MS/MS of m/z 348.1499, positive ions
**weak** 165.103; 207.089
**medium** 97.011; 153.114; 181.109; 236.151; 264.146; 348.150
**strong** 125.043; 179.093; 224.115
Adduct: [M+H]+
Formula: C16H21N5O2S
Fragments: 224.115 C9H14N5O2+; 179.093 C8H11N4O+; 125.043 C7H9S+
Smiles: CCC(NC(=O)N1CCN(c2cnn(C)c2)C(=O)C1)c1cccs1
Name: 4-(1-methyl-1H-pyrazol-4-yl)-3-oxo-N-[1-(thiophen-2-yl)propyl]piperazine-1-carboxamide
Instrument: Bruker timsTOF Pro 2
Collision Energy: 20 eV
Ccs: 186.0
